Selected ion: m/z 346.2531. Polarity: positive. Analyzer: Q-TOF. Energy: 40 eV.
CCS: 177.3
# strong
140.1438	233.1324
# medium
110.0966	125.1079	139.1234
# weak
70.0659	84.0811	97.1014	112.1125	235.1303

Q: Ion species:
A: [M+H]+
Q: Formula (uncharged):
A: C17H35N3O2S
Q: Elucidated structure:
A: CCS(=O)(=O)N(C)C1CCN(CCN2CC(C)CC(C)C2)CC1
